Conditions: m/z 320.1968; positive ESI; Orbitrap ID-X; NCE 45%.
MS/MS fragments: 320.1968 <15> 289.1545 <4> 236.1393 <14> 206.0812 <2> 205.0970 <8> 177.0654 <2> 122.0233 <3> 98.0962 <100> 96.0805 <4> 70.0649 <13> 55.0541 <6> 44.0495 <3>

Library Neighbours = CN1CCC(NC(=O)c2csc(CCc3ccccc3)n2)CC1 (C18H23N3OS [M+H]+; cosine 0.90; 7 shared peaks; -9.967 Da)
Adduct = [M+H]+
Formula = C17H25N3O3
Fragments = 236.1393 C12H18N3O2+; 98.0962 C6H12N+; 70.0649 C4H8N+
Smiles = CN1CCC(NC(=O)c2ccnc(OC3CCOCC3)c2)CC1
